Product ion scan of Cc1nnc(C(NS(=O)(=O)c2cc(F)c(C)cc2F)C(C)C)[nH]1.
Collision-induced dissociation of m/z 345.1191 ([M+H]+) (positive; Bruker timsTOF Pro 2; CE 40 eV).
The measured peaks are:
96.056,25 <C4H6N3+>
97.063,7
110.072,13
123.080,5
138.103,100 <C7H12N3+>
Ion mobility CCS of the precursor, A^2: 178.2
